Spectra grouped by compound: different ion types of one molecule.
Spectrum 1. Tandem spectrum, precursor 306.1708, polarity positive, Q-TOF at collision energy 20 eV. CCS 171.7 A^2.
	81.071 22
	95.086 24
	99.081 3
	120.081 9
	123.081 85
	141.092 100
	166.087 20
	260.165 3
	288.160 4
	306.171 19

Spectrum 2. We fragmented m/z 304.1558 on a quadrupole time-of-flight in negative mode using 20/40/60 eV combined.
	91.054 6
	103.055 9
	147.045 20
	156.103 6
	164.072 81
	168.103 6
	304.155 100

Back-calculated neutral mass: 305.1635 from 306.1708 as [M+H]+; 305.1631 from 304.1558 as [M-H]-.
Q: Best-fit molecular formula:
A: C17H23NO4
Q: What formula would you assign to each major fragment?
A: from the [M-H]- precursor, 168.103 C9H14NO2-, 164.072 C9H10NO2-, 156.103 C8H14NO2-, 147.045 C9H7O2-, 103.055 C8H7-
Q: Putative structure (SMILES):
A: C1CC(C)OC1CCC(=O)NC(Cc1ccccc1)C(=O)O
